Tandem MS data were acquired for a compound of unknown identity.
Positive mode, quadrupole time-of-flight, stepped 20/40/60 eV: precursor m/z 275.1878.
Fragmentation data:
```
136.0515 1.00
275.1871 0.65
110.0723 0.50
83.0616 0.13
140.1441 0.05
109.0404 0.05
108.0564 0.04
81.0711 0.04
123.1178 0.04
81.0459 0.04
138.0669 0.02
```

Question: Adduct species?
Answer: [M+H]+
Question: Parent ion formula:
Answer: C15H23N4O+
Question: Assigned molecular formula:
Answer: C15H22N4O
Question: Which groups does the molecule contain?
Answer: urea, pyrimidine
Question: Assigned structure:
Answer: n1cc(NC(=O)NC2CCCC(C3CC3)C2)cnc1C
